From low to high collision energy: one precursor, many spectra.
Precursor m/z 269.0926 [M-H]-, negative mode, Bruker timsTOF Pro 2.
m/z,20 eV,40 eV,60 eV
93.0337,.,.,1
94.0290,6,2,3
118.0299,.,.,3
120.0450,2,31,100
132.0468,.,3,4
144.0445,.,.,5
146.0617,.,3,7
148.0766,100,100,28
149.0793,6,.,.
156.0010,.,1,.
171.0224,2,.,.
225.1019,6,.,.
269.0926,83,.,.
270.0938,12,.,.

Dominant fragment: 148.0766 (C9H10NO-) at low energy, 120.0450 (C7H6NO-) at high energy.
Molecular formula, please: C15H14N2O3. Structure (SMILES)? O=C(c1ncccc1O)N1CCCc2cccc(O)c21.
